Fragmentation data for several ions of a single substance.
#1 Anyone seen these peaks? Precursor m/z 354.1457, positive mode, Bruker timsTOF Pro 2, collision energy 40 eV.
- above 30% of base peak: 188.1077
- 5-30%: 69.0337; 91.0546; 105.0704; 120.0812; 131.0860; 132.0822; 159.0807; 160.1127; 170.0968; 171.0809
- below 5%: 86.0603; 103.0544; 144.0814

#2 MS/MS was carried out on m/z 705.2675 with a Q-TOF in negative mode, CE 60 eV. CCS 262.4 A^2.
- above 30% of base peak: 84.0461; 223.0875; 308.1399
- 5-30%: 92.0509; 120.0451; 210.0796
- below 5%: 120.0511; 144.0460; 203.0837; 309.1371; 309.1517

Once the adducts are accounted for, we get 353.1384 from 354.1457 as [M+H]+; 353.1374 from 705.2675 as [2M-H]-.
Formula	C19H19N3O4
Fragments	from the [M+H]+ precursor, 188.1077 C12H14NO+; 170.0968 C12H12N+; 160.1127 C11H14N+; 120.0812 C8H10N+; 91.0546 C7H7+
Smiles	O=C(O)c1cccc(C(=O)NC(CN2CCCC2=O)c2ccccc2)n1
